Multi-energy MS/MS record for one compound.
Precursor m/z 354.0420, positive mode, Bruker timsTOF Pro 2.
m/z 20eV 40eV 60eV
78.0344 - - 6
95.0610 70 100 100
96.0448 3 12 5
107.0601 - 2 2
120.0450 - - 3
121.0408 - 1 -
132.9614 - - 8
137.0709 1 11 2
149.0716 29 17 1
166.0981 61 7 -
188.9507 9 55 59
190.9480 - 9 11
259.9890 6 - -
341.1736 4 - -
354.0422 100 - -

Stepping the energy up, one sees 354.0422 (C15H14Cl2N3O3+) lose its lead to 95.0610 (C5H7N2+).
Question: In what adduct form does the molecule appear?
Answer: [M+H]+
Question: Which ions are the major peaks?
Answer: 188.9507 C7H3Cl2O2+, 166.0981 C8H12N3O+, 149.0716 C8H9N2O+, 137.0709 C7H9N2O+, 95.0610 C5H7N2+
Question: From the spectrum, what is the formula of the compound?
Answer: C15H13Cl2N3O3
Question: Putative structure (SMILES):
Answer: c1c(Cl)cc(Cl)c(C(=O)NCCC(=O)Nc2ccncc2)c1O
